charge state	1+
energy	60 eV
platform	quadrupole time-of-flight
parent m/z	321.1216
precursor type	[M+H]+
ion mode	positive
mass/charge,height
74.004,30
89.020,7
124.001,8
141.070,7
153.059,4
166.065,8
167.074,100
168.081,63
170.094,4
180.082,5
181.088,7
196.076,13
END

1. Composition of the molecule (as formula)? C17H15F3N2O
2. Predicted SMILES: Cc1c(C(=O)N2CCC2C(F)(F)F)cccc1-c1ccccn1
